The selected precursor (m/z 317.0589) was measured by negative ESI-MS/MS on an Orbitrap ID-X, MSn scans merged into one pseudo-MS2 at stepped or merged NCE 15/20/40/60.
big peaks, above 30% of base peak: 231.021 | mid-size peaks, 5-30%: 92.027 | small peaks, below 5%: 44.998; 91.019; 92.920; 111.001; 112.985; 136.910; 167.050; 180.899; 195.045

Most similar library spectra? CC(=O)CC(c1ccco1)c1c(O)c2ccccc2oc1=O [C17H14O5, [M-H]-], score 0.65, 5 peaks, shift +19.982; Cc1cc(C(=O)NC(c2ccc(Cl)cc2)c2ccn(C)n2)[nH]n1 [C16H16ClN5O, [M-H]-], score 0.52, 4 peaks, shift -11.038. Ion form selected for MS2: [M-H]-. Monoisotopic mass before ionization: 318.0659. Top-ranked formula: C17H15ClO4. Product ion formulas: 231.021 C13H8ClO2-, 92.027 C6H4O-, 91.019 C6H3O-. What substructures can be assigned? carboxylic acid, ketone, benzene ring, aryl chloride. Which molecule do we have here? Fenofibric acid. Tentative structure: CC(C)(Oc1ccc(C(=O)c2ccc(Cl)cc2)cc1)C(=O)O.
